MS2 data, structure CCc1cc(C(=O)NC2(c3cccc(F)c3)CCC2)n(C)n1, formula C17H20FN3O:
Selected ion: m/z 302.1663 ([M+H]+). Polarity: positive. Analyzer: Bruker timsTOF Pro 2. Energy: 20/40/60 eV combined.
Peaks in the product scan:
302.167/100[C17H21FN3O+] 154.098/62[C7H12N3O+] 111.092/56[C6H11N2+] 83.060/39[C4H7N2+] 274.136/10[C15H17FN3O+] 137.071/8[C7H9N2O+] 109.045/6[C7H6F+] 246.140/6[C14H17FN3+]
Collision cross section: 178.6
